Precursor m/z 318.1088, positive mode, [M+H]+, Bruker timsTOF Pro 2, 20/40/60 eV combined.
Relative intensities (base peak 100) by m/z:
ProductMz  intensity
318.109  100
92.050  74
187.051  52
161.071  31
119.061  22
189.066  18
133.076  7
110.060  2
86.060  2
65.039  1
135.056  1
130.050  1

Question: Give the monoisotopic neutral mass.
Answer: 317.1012
Question: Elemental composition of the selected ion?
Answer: C15H16N3O5+
Question: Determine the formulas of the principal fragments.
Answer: 187.051 C10H7N2O2+, 161.071 C9H9N2O+, 119.061 C7H7N2+
Question: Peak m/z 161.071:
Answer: C9H9N2O+
Question: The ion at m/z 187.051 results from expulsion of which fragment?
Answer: C5H9NO3
Question: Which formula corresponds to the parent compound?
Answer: C15H15N3O5
Question: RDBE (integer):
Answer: 10
Question: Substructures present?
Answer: carboxylic acid; amide; pyridine; morpholine; pyrimidine
Question: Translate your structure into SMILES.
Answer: O=C(c1cnc2cc(C)ccn2c1=O)N1CCOC(C(=O)O)C1
